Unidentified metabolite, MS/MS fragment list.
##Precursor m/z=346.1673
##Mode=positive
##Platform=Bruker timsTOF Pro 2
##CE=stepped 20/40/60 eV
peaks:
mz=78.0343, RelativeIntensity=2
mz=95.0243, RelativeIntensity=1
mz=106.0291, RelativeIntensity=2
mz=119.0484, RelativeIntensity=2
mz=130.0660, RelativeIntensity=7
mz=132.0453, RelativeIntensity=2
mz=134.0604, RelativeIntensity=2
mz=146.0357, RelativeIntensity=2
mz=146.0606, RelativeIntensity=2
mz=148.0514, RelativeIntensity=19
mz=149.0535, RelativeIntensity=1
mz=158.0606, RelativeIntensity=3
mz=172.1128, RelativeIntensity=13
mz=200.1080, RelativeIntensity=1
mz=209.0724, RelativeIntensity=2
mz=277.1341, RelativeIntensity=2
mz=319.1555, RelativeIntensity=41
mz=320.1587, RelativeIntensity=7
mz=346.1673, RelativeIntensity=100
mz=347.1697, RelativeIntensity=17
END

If [M+H]+ is correct, the neutral compound is 346.1673 - 1.0073 = 345.1600 Da.
Formula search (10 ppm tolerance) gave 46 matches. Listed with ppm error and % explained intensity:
C12H21ClFN9 +2.2 ppm, 79%
C20H19N5O +3.1 ppm, 80%
C12H23N7O3S +5.0 ppm, 75%
Formula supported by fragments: C20H19N5O, +3.1 ppm, RDBE 14.
Peak-by-peak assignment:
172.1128 C12H14N+, loss of C8H6N4O
130.0660 C9H8N+, loss of C11H12N4O
It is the C20H19N5O compound drawn as O=C(c1ccc(-n2cncn2)nc1)N1CC2(CCCC2)c2ccccc21.
